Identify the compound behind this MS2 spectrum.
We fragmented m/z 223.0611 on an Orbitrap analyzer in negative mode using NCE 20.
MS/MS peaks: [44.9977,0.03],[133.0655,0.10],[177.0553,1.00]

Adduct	[M+HCOO]-
Neutral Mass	178.0630
Precursor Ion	C11H11O5-
Fragments	177.0553 C10H9O3-, 133.0655 C9H9O-, 44.9977 CHO2-
Neutral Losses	CH2O2 (formic acid from the adduct) to 177.0553
Formula	C10H10O3
Rdbe	6
Groups	carboxylic acid, phenol, benzene ring
Smiles	O=C(O)C1CC1c1cccc(O)c1
